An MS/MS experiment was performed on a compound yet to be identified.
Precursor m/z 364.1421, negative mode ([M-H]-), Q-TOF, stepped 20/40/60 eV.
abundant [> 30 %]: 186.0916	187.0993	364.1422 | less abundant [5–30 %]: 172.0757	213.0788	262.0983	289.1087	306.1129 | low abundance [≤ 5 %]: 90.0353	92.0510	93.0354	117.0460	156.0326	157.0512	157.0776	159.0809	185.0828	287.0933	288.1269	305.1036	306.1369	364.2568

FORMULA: C19H19N5O3
SMILES: CCc1n[nH]c(-c2ccccc2NC(=O)c2ccc(OCC(N)=O)cc2)n1
